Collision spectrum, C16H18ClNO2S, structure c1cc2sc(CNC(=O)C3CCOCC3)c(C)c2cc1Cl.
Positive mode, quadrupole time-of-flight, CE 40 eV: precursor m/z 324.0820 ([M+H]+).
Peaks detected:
peak 85.0651 / 11 (C5H9O+)
peak 97.0657 / 4 (C6H9O+)
peak 113.0610 / 3 (C6H9O2+)
peak 160.0352 / 32 (C10H8S+)
peak 162.0238 / 5
peak 195.0036 / 100 (C10H8ClS+)
Collision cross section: 179.4
